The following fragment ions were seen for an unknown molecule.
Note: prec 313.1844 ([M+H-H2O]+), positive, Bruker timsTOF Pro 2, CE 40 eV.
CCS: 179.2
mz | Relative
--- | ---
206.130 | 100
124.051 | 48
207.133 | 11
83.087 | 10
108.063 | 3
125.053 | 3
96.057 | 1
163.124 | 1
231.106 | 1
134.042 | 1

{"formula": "C15H24F2N4O2", "smiles": "COCCn1cc(CN2CCCCC2C(=O)NCC(F)F)cn1"}
